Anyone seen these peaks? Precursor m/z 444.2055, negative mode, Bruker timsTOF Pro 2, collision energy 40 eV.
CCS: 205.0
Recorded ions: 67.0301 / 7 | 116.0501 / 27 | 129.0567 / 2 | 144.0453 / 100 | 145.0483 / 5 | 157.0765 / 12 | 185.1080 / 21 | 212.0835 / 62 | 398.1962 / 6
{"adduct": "[M+HCOO]-", "neutral_mass": "399.2059", "candidate_formulas": "C24H25N5O (+3.5 ppm), C22H35Cl2NO (-5.7 ppm), C23H29NO5 (+6.8 ppm), C16H33NO10 (-7.9 ppm); 60 CHNOPSFCl formulas within 10 ppm", "formula": "C24H25N5O", "fragments": "212.0835 C12H10N3O-; 185.1080 C12H13N2-; 157.0765 C10H9N2-; 144.0453 C9H6NO-; 116.0501 C8H6N-", "groups": "urea; benzene ring; indole; imidazole", "smiles": "O=C(NCc1cccc(Cn2ccnc2)c1)N1CCCn2c(cc3ccccc32)C1"}
